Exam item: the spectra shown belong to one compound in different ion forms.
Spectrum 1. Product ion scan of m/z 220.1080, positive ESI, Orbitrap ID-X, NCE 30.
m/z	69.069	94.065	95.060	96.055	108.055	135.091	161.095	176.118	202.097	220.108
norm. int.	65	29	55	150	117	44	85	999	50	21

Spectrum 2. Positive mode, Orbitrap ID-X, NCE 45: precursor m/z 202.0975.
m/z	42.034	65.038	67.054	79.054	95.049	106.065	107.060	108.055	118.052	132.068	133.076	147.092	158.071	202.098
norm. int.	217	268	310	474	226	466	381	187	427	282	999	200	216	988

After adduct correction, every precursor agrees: 219.1007 from 220.1080 as [M+H]+; 219.1008 from 202.0975 as [M+H-H2O]+.
{"formula": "C11H13N3O2", "fragments": "from the [M+H]+ precursor, 202.097 C11H12N3O+; 176.118 C10H14N3+; 161.095 C9H11N3+", "smiles": "Cc1cc(C(=O)O)c(C)n1-c1cnn(C)c1"}
